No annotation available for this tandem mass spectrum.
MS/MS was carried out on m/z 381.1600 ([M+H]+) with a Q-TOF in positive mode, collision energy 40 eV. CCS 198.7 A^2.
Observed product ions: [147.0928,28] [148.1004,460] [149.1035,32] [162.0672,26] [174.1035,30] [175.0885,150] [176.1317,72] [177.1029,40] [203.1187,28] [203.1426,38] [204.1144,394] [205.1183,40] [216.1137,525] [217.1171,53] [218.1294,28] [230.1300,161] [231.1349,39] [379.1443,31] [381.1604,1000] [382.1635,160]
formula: C17H24N4O4S
rdbe: 8
smiles: O=C(c1ccc(N2CCCC2)nc1)N1CC(S(=O)(=O)N2CCOCC2)C1
